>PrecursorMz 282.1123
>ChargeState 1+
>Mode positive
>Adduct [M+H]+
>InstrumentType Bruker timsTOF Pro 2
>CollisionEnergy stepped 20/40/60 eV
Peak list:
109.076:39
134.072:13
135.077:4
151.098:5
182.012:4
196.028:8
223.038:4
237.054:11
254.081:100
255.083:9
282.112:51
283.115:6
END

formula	C12H16ClN5O
smiles	CCOc1nc(Nc2c(C)nn(C)c2C)ncc1Cl
